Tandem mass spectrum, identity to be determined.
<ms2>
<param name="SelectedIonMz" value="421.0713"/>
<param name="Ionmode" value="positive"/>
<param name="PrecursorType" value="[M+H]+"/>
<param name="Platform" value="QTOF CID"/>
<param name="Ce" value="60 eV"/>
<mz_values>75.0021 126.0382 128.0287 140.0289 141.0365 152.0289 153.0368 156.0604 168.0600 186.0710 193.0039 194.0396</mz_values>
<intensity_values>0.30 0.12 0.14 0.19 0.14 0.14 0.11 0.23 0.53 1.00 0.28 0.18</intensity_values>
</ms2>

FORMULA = C16H16ClF3N4O2S
SMILES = O=C(NCc1ccc(Cl)c(C(F)(F)F)c1)Nc1nnc(C2CCOCC2)s1
